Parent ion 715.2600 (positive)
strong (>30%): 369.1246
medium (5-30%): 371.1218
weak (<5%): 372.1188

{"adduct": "[2M+Na]+", "formula": "C18H22N2O3S", "precursor_ion": "C36H44N4NaO6S2+", "rdbe": "9", "instrument": "Bruker timsTOF Pro 2", "collision_energy": "60 eV", "ccs": "252.4"}
